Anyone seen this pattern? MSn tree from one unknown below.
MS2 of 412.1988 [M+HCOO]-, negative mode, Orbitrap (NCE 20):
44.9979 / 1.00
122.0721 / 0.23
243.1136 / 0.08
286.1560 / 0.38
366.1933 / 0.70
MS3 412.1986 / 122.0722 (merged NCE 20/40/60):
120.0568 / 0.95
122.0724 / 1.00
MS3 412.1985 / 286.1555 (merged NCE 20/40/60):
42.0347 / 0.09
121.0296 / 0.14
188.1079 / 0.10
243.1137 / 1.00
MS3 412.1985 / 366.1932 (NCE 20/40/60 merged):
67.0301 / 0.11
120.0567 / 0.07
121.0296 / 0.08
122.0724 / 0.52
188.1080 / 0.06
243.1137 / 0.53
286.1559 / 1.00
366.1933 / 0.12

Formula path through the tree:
C21H26N5O4-, minus C15H18N2O4 gives C6H8N3-
C21H26N5O4-, minus C5H6N2O2 gives C16H20N3O2-
C21H26N5O4-, minus CH2O2 gives C20H24N5O2-
Give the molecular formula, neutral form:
C20H25N5O2
Assigned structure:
O=C(NCc1ccc(C(=O)N2CCCCC2)cc1)N1CCn2cncc2C1
